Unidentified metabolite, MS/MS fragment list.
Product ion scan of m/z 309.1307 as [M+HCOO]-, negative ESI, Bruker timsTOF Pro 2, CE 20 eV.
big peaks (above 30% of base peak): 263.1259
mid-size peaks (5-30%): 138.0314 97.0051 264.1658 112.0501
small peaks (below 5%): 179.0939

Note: [M+HCOO]- assumed; M = 309.1307 - 44.9982 = 264.1325 Da.
formula_candidates=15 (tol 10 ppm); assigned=C11H16N6O2; error=-3.7 ppm; rdbe=7
Explained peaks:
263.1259 C11H15N6O2-, loss of formic acid from the adduct (CH2O2)
179.0939 C8H11N4O-, loss of C4H6N2O3
138.0314 C5H4N3O2-, loss of C7H13N3O2
112.0501 C4H6N3O-, loss of C8H11N3O3
Possible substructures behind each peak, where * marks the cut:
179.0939 *CNC(=O)Nc1cc(CC)nn1C
138.0314 *C(=O)NCc1nc(C)no1
112.0501 *NCc1nc(C)no1
Identity: 3-(3-ethyl-1-methyl-1H-pyrazol-5-yl)-1-[(3-methyl-1,2,4-oxadiazol-5-yl)methyl]urea, C11H16N6O2, structure c1(CC)cc(NC(=O)NCc2nc(C)no2)n(C)n1.
